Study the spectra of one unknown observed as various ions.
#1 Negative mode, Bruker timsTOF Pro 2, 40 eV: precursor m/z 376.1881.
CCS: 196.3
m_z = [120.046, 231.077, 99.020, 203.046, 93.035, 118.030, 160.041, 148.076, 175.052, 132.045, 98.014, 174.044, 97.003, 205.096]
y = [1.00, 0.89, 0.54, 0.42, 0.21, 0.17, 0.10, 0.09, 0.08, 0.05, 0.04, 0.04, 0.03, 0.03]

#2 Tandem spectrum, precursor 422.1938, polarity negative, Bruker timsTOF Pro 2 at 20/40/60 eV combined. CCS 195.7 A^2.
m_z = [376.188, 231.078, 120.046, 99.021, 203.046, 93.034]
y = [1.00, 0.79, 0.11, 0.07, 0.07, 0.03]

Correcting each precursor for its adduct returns 377.1954 from 376.1881 as [M-H]-, 377.1956 from 422.1938 as [M+HCOO]-.
Based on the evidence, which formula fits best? C19H27N3O5. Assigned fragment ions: from the [M-H]- precursor, 231.077 C12H11N2O3-; 203.046 C10H7N2O3-; 120.046 C7H6NO-; 99.020 C3H3N2O2-; 93.035 C6H5O-. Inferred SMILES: CCOCC1CN(C(=O)NCC(=O)NC2CCOc3ccccc32)CCO1.
